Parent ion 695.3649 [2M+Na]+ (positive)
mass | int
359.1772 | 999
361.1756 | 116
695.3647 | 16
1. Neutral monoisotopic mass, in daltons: 336.1871
2. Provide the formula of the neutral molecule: C18H28N2O2S
3. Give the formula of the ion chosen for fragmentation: C36H56N4NaO4S2+
4. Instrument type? Bruker timsTOF Pro 2
5. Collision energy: 20 eV
6. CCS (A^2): 261.6
